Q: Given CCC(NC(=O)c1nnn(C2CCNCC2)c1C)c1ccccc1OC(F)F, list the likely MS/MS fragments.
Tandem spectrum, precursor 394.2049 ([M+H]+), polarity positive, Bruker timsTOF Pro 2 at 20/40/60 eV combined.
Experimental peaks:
Peak m/z,Abund
82.0653,391
84.0810,999
91.0545,116
108.0810,144
109.0452,439
117.0703,142
122.0966,125
136.0761,423
139.1232,107
145.0653,216
153.1261,449
157.0464,367
165.0715,155
165.1029,316
185.0775,217
210.1355,128
283.1256,327
309.1415,300
366.1984,125
394.2056,720
CCS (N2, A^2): 204.5
